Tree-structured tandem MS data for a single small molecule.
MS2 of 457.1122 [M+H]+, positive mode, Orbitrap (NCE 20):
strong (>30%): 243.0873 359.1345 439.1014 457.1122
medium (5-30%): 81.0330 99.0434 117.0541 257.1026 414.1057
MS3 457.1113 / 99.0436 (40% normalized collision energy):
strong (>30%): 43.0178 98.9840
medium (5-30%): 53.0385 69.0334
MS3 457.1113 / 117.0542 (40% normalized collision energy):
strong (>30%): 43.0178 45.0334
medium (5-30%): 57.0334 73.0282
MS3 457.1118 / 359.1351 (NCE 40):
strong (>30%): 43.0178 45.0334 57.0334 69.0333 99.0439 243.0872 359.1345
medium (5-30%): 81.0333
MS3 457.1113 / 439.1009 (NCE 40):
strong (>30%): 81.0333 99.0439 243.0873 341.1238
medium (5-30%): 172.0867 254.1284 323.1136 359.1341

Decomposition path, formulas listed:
C17H22N4O9P+, minus C12H15N4O7P gives C5H7O2+
C17H22N4O9P+, minus C12H13N4O6P gives C5H9O3+
C17H22N4O9P+, minus H3O4P gives C17H19N4O5+
C17H22N4O9P+, minus H2O gives C17H20N4O8P+
FORMULA: C17H21N4O9P
CLASS: Flavin nucleotides
SMILES: Cc1cc2nc3c(=O)[nH]c(=O)nc-3n(CC(O)C(O)C(O)COP(=O)(O)O)c2cc1C
NAME: flavin mononucleotide
REPORTED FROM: Homo sapiens
